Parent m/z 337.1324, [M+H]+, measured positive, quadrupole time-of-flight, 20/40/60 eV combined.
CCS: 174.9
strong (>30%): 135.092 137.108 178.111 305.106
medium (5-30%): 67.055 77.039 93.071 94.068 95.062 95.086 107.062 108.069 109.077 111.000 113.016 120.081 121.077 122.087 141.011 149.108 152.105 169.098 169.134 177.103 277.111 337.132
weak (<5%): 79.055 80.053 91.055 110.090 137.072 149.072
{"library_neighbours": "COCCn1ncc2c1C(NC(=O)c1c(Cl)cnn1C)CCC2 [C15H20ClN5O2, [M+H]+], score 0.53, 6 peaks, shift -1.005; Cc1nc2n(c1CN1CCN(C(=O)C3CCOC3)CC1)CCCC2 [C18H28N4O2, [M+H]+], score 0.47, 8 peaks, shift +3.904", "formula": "C17H21ClN2O3", "fragments": "305.106 C16H18ClN2O2+; 178.111 C10H14N2O+; 137.108 C8H13N2+; 135.092 C8H11N2+; 95.086 C7H11+", "neutral_losses": "CH4O (methanol) to 305.106", "smiles": "COCCC1(c2noc(COc3ccccc3Cl)n2)CCCC1"}
